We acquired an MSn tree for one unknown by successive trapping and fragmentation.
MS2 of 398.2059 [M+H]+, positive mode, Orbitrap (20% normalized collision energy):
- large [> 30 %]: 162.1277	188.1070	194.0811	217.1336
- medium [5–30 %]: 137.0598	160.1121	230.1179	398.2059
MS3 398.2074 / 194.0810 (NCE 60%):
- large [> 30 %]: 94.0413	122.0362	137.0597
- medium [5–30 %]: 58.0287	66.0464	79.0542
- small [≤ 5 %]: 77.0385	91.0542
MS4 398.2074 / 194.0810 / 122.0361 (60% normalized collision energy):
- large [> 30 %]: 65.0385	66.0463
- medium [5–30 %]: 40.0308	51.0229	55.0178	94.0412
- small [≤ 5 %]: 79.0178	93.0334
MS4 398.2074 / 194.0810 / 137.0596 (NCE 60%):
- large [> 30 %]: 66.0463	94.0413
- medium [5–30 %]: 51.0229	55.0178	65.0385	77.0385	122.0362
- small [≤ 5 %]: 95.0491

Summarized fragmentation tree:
C22H28N3O4+, minus C12H16N2O gives C10H12NO3+, minus C3H6NO gives C7H6O2+
C22H28N3O4+, minus C12H16N2O gives C10H12NO3+, minus C2H3NO gives C8H9O2+
Formula: C22H27N3O4
Smiles: COc1cc(CNC(=O)N2CCCC2Cc2ccccc2)ccc1OCC(N)=O
Name: 2-benzyl-N-{[4-(carbamoylmethoxy)-3-methoxyphenyl]methyl}pyrrolidine-1-carboxamide
